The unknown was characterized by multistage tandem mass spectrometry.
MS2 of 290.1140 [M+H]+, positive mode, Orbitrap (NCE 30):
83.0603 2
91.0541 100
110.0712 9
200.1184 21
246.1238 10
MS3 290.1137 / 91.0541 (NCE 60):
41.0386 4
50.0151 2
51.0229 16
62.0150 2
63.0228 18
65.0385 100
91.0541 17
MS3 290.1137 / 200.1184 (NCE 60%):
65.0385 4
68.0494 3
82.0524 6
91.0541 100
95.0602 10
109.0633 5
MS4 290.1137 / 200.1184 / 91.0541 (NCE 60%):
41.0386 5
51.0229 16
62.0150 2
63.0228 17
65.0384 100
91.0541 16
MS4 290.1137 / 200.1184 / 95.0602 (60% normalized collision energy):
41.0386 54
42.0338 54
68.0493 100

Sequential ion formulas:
C14H16N3O4+, minus C7H9N3O4 gives C7H7+
C14H16N3O4+, minus C2H2O4 gives C12H14N3+, minus C5H7N3 gives C7H7+
C14H16N3O4+, minus C2H2O4 gives C12H14N3+, minus C7H7N gives C5H7N2+
1. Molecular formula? C14H15N3O4
2. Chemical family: Organic acids and derivatives > Carboxylic acids and derivatives > Amino acids, peptides, and analogues
3. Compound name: Z-His-OH
4. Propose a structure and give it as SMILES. c1ncc(CC(NC(=O)OCc2ccccc2)C(=O)O)[nH]1
